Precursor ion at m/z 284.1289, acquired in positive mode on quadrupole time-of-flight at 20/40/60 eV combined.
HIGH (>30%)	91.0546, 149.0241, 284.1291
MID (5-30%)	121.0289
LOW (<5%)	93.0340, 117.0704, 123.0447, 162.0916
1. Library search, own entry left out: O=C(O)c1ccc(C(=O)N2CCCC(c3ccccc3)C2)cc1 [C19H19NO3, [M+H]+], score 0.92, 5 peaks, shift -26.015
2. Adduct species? [M+H]+
3. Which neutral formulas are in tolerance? C17H17NO3 (+2.8 ppm), C9H22ClN5OS (-6.1 ppm), C12H17F4NO2 (+7.4 ppm); 24 CHNOPSFCl formulas within 10 ppm
4. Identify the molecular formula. C17H17NO3
5. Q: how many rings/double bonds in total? 10
6. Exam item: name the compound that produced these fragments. N-(3-phenylpropyl)-1,3-dioxaindane-5-carboxamide
7. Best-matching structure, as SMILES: N(CCCc1ccccc1)C(=O)c1ccc2c(c1)OCO2
